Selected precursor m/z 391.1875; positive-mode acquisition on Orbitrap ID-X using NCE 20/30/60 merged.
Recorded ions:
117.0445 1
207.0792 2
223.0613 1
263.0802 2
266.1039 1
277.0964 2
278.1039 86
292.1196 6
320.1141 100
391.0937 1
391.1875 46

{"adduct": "[M+H]+", "formula": "C21H22N6O2", "groups": "amide, methoxy, benzene ring, pyrrolidine, pyrazole", "smiles": "COc1ccc(-c2cc3c4nnc(CCC(=O)N5CCCC5)n4ccn3n2)cc1", "name": "3-[9-(4-METHOXYPHENYL)PYRAZOLO[1,5-A][1,2,4]TRIAZOLO[3,4-C]PYRAZIN-3-YL]-1-(1-PYRROLIDINYL)-1-PROPANONE"}
